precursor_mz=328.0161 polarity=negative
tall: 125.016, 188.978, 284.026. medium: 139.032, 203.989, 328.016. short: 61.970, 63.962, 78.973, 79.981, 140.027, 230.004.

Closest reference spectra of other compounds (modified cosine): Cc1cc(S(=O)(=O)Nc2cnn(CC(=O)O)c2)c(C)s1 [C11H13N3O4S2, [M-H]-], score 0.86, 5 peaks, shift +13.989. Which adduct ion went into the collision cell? [M-H]-. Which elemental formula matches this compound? C12H12ClN3O4S. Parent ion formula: C12H11ClN3O4S-. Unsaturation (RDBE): 8. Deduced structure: Cc1cc(Cl)ccc1S(=O)(=O)Nc1cnn(CC(=O)O)c1. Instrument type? Orbitrap ID-X, MSn scans merged into one pseudo-MS2. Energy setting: merged NCE 20/30/40/60.
